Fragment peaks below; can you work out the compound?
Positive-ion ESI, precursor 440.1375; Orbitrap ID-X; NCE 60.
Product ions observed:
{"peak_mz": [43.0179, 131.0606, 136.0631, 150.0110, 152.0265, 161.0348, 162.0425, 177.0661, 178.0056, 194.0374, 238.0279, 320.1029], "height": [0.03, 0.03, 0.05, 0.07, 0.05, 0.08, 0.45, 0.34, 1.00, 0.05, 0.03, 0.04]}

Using [M+H]+, the arithmetic 440.1375 - 1.0073 gives 439.1302 Da for M.
Elemental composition C23H22ClN3O4 (+0.8 ppm, RDBE 14), picked from 112 formulas within 5 ppm.
The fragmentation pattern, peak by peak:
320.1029 C18H14N3O3+, loss of C5H9ClO
194.0374 C10H9ClNO+, loss of C13H14N2O3
178.0056 C9H5ClNO+, loss of C14H18N2O3
177.0661 C9H9N2O2+, loss of C14H14ClNO2
161.0348 C8H5N2O2+, loss of C15H18ClNO2
152.0265 C8H7ClN+, loss of C15H16N2O4
150.0110 C8H5ClN+, loss of C15H18N2O4
Substructure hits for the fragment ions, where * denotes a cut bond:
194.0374 *c1c(-c2ccccc2Cl)noc1C
178.0056 *c1onc(-c2ccccc2Cl)c1*
The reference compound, Cc1onc(-c2ccccc2Cl)c1C(=O)Nc1ccc2c(c1)OCC(C)(C)C(=O)N2C, has the formula C23H22ClN3O4.
